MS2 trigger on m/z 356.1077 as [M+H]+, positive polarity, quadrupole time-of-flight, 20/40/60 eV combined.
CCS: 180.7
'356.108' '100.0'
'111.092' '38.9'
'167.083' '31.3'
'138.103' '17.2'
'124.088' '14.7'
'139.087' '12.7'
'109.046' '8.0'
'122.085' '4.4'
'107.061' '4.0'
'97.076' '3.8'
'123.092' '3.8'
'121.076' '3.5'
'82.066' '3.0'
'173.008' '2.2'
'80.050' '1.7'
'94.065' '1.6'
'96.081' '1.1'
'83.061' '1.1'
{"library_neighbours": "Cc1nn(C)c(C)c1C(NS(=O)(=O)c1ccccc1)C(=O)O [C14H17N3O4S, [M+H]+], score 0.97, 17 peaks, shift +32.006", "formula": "C15H18FN3O4S", "fragments": "123.092 C7H11N2+; 111.092 C6H11N2+; 109.046 C7H6F+; 107.061 C6H7N2+; 97.076 C5H9N2+", "smiles": "Cc1cc(F)cc(S(=O)(=O)NC(C(=O)O)c2c(C)nn(C)c2C)c1"}
